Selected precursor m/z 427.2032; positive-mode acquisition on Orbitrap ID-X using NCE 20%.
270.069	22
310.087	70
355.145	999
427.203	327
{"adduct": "[M+H]+", "candidate_formulas": "C20H26N8OS (+2.1 ppm), C11H30Cl2F2N10O (+2.4 ppm), C20H31F4O3P (+2.9 ppm), C17H24F2N8O3 (+4.6 ppm), C19H36ClO6P (+5.0 ppm); 66 CHNOPSFCl formulas within 5 ppm", "formula": "C20H26N8OS", "precursor_ion": "C20H27N8OS+", "class": "Organoheterocyclic compounds > Imidazopyrazines", "smiles": "CCN(Cc1cc(Nc2nc(C)cn3c(-c4cn[nH]c4)cnc23)sn1)C(C)(C)CO"}
